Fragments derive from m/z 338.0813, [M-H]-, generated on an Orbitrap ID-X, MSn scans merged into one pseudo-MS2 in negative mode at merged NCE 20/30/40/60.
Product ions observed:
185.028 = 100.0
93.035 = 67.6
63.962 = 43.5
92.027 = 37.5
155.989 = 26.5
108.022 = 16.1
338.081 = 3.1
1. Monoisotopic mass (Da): 339.0889
2. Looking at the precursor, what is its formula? C14H16N3O5S-
3. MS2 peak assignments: 185.028 C8H9O3S-; 93.035 C6H5O-; 63.962 O2S-
4. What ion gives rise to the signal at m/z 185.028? C8H9O3S-
5. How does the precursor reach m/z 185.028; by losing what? C6H7N3O2
6. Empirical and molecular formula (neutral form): C14H17N3O5S
7. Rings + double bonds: 8
8. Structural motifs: carboxylic acid, sulfonamide, benzene ring, pyrazole
9. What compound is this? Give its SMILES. OC(=O)C(NS(=O)(=O)c1ccc(OCC)cc1)c1cnn(C)c1
